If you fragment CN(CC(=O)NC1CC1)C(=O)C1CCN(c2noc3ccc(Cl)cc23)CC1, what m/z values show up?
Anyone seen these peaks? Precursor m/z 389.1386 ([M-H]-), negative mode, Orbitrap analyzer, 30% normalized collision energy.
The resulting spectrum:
strong (>30%): 127.0878 [C6H11N2O-] 151.9911 [C7H3ClNO-]
medium (5-30%): 167.0021 [C7H4ClN2O-]
weak (<5%): 125.0720 [C6H9N2O-] 169.0173 [C7H6ClN2O-] 317.0598
